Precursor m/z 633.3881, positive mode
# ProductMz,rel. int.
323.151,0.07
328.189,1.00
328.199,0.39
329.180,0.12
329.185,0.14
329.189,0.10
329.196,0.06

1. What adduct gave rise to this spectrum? [2M+Na]+
2. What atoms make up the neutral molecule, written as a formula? C18H27NO3
3. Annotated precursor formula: C36H54N2NaO6+
4. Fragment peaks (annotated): 328.189 C18H27NNaO3+
5. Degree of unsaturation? 6
6. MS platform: Bruker timsTOF Pro 2
7. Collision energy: 60 eV
8. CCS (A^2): 243.9
